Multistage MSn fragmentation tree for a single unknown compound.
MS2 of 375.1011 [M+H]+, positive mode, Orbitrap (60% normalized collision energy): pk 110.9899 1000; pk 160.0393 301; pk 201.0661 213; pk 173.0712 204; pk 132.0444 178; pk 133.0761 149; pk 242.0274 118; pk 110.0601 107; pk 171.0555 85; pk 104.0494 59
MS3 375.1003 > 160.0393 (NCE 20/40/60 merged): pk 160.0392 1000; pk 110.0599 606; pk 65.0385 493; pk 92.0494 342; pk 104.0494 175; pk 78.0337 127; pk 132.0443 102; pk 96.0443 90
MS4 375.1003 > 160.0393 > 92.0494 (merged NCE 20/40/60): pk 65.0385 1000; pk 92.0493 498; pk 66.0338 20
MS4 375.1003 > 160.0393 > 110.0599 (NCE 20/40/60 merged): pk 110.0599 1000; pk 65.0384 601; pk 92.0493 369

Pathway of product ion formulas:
C18H19N2O5S+ -(C9H13NO3S)-> C9H6NO2+ -(C3O2)-> C6H6N+
1. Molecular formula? C18H18N2O5S
2. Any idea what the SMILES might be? O=C(C1=C(O)C(=O)N(CCOCCO)C1c1ccccn1)c1cccs1
